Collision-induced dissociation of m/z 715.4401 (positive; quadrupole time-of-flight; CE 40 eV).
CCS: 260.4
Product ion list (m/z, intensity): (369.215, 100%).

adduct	[2M+Na]+
formula	C20H30N2O3
precursor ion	C40H60N4NaO6+
